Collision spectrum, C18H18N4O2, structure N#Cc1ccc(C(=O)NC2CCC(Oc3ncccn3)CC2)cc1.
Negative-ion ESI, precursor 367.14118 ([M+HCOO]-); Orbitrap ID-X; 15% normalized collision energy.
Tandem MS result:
321.13565(62) = C18H17N4O2-;
225.10268(2) = C14H13N2O-;
95.02443(100) = C4H3N2O-;
44.99762(17)
